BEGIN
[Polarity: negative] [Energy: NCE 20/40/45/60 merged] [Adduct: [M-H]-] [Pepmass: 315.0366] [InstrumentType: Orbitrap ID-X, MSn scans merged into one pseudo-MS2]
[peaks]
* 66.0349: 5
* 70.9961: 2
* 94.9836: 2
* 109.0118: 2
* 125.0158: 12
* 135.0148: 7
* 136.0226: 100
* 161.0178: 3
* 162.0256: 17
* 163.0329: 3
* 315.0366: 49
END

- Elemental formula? C16H13ClN2OS
- Identify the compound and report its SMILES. N#Cc1c(NC(=O)Cc2ccc(Cl)cc2)sc2c1CCC2
